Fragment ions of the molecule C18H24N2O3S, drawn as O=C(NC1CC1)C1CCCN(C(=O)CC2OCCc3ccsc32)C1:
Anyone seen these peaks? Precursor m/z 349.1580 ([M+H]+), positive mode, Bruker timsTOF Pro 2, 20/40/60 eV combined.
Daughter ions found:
+++ (>30%): m/z 181.0325 [C9H9O2S+], 169.1343 [C9H17N2O+], 349.1586 [C18H25N2O3S+], 111.0271 [C6H7S+], 135.0271 [C8H7S+]
++ (5-30%): m/z 139.0219 [C7H7OS+], 91.0549, 84.0811 [C5H10N+], 123.0271 [C7H7S+], 112.0763 [C6H10NO+], 125.0425 [C7H9S+], 97.0114 [C5H5S+], 292.1000 [C15H18NO3S+], 153.0377 [C8H9OS+], 183.0291, 151.1239 [C9H15N2+]
+ (<5%): m/z 195.1137 [C10H15N2O2+], 77.0387 [C6H5+], 137.0232, 140.1077 [C8H14NO+]
